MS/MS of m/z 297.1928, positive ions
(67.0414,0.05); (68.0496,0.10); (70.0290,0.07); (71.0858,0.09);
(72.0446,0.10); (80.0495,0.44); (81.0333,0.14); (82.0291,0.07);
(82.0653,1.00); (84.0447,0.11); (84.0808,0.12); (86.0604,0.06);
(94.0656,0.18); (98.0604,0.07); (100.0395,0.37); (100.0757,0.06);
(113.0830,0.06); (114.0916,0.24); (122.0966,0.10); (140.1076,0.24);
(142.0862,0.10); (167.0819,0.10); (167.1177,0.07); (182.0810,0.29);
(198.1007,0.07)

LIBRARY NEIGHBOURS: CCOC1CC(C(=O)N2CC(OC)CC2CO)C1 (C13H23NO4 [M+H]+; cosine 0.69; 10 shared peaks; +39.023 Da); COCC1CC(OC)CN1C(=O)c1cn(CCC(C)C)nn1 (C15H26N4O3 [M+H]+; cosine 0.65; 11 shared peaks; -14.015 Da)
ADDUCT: [M+H]+
CANDIDATE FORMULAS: C14H24N4O3 (+2.3 ppm), C12H29N2O4P (-3.3 ppm), C13H29ClN2O3 (-3.9 ppm), C9H25ClN8O (+5.2 ppm), C12H21FN8 (-6.1 ppm); 13 CHNOPSFCl formulas within 10 ppm
FORMULA: C14H24N4O3
FRAGMENTS: 114.0916 C6H12NO+; 100.0395 C4H6NO2+; 94.0656 C6H8N+; 84.0808 C5H10N+; 84.0447 C4H6NO+; 82.0653 C5H8N+; 81.0333 C5H5O+; 80.0495 C5H6N+
SMILES: CC(C)CCn1cc(C(=O)N2CC(OC)CC2CO)nn1
INSTRUMENT: Bruker timsTOF Pro 2
COLLISION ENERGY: 40 eV
CCS: 174.7
